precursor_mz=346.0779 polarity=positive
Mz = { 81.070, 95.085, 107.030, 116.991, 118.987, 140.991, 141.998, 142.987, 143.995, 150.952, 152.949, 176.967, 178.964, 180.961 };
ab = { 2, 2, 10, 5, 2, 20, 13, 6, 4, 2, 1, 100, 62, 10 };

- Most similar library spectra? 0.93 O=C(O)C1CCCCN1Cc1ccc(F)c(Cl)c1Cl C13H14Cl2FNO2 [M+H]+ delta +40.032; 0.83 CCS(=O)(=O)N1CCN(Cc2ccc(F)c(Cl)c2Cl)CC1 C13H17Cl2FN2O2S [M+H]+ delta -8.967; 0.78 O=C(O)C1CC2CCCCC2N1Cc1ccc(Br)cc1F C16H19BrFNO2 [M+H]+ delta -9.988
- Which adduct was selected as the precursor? [M+H]+
- Give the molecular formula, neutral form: C16H18Cl2FNO2
- Resolved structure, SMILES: O=C(O)C1CC2CCCCC2N1Cc1ccc(F)c(Cl)c1Cl
- Instrument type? Bruker timsTOF Pro 2
- Energy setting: 60 eV
- Collision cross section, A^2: 169.9
